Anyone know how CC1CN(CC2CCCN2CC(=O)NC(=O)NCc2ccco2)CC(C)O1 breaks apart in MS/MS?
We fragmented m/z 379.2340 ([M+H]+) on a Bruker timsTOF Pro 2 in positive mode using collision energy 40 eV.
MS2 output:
85.040:5
96.081:41
98.097:9
113.035:29
139.087:52
141.103:31
167.082:100
282.182:28
Ion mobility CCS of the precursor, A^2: 194.3
